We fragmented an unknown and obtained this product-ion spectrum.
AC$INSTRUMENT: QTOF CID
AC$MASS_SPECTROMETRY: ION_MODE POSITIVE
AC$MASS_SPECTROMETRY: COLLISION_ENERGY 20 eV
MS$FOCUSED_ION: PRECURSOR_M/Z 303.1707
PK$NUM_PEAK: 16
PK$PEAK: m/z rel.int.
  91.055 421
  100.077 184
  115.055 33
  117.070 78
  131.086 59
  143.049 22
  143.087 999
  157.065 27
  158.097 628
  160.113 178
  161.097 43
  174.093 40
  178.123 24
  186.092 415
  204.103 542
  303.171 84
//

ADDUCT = [M+H]+
FORMULA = C17H22N2O3
SMILES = O=C(NC1C2COCC21)N1CCC(CO)(c2ccccc2)C1
